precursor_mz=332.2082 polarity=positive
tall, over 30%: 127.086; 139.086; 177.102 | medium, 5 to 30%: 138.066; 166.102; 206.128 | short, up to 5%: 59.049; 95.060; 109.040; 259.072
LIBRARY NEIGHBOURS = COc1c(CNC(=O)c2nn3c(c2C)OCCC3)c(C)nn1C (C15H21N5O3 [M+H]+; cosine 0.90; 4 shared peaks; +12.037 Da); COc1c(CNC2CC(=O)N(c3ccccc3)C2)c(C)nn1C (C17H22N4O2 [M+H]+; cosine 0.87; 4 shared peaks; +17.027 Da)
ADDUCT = [M+H]+
FORMULA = C17H25N5O2
PRECURSOR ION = C17H26N5O2+
SMILES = COCCn1cc(CNC(=O)c2cnn(C3CCCC3)c2C)cn1
NAME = 1-cyclopentyl-N-{[1-(2-methoxyethyl)-1H-pyrazol-4-yl]methyl}-5-methyl-1H-pyrazole-4-carboxamide
INSTRUMENT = Orbitrap ID-X
COLLISION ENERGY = NCE 30
